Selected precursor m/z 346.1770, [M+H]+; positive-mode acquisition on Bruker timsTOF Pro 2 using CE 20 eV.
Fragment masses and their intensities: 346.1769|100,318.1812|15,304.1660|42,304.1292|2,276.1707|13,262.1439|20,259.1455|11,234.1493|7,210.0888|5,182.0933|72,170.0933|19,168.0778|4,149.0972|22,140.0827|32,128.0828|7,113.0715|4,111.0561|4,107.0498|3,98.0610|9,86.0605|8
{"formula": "C18H23N3O4", "smiles": "Cc1nc(C2CN(C(=O)COc3cccc(C(C)C)c3)CCO2)no1"}
